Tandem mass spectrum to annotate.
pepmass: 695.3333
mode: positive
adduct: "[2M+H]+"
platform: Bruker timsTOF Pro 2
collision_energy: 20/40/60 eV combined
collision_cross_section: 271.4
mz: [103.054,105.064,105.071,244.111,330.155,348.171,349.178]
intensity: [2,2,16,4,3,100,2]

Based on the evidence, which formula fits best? C21H21N3O2. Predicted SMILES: Cc1cc(=O)[nH]cc1C(=O)Nc1ccc(NCCc2ccccc2)cc1. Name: 4-methyl-6-oxo-N-{4-[(2-phenylethyl)amino]phenyl}-1,6-dihydropyridine-3-carboxamide.
